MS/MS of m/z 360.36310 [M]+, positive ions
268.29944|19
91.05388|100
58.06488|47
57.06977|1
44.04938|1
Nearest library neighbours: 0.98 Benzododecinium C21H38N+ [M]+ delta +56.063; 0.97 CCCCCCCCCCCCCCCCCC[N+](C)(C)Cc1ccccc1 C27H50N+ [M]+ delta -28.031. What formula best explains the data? C25H46N+. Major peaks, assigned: 268.29944 C18H38N+, 91.05388 C7H7+, 58.06488 C3H8N+. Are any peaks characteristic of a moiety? 91.05388 = benzyl/tropylium, 58.06488 = dimethyliminium. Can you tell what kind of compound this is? Benzene and substituted derivatives / Phenylmethylamines. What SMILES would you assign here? CCCCCCCCCCCCCCCC[N+](C)(C)Cc1ccccc1. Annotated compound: Cetalkonium. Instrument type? Orbitrap ID-X. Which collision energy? 45% (normalized).
